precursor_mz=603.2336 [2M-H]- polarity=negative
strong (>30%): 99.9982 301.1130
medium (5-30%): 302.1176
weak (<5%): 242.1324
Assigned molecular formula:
C15H18N4OS
Sum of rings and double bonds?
9
What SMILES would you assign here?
O=C(Nc1nncs1)NC(c1ccccc1)C1CCCC1
MS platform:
Bruker timsTOF Pro 2
Collision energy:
40 eV
CCS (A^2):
249.4
